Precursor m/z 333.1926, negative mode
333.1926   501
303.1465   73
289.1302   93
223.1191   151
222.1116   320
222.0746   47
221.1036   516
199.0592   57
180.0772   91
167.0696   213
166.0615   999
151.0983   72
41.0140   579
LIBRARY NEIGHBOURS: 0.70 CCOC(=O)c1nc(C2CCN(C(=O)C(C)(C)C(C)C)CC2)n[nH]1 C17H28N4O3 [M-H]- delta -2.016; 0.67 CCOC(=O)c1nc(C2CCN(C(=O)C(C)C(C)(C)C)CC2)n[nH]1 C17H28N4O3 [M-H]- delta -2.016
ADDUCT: [M-H]-
NEUTRAL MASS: 334.2005
CANDIDATE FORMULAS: C11H27N8O2P (+1.2 ppm), C17H26N4O3 (-1.8 ppm), C12H26F4N4O2 (+2.1 ppm), C17H29ClF2N2 (+3.4 ppm); 10 CHNOPSFCl formulas within 5 ppm
FORMULA: C17H26N4O3
SMILES: C=CC(C)(CC)C(=O)N1CCC(c2nc(C(=O)OCC)n[nH]2)CC1
INSTRUMENT: Orbitrap ID-X
COLLISION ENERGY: NCE 45
